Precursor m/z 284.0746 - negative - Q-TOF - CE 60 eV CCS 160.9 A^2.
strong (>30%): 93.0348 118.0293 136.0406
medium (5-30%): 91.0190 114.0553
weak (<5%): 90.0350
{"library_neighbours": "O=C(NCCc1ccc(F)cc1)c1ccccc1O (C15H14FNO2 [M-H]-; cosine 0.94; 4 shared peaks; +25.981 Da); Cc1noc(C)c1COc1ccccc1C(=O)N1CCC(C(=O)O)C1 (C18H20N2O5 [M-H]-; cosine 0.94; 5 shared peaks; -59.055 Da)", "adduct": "[M-H]-", "candidate_formulas": "C16H15NO2S (-1.7 ppm), C13H13F2NO4 (+2.1 ppm), C11H18F3NS2 (-4.9 ppm); 31 CHNOPSFCl formulas within 10 ppm", "formula": "C13H13F2NO4", "precursor_ion": "C13H12F2NO4-", "fragments": "136.0406 C7H6NO2-; 118.0293 C7H4NO-; 93.0348 C6H5O-", "groups": "carboxylic acid, amide, benzene ring", "smiles": "O=C(NCC1(C(=O)O)CC1)c1ccccc1OC(F)F"}
